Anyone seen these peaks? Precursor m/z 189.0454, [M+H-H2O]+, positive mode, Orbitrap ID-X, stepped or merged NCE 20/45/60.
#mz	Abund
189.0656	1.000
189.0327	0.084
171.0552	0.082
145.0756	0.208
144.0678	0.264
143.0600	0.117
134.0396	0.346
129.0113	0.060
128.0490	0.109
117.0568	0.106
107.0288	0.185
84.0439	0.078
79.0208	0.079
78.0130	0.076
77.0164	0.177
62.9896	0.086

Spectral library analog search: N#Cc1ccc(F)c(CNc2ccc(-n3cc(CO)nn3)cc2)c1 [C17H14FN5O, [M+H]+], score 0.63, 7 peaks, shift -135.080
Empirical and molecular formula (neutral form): C10H7FN2O2
Canonical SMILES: O=C(O)c1cc(-c2ccc(F)cc2)n[nH]1
Putative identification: 5-(4-fluorophenyl)-1H-pyrazole-3-carboxylic acid
